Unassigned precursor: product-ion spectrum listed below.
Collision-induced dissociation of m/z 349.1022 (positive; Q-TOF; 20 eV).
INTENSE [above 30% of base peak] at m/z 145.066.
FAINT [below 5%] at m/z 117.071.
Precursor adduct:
[M+H]+
What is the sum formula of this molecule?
C17H17FN2O3S
Write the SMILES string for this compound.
CS(=O)(=O)Nc1cc(F)ccc1NC(=O)c1cccc2c1CCC2
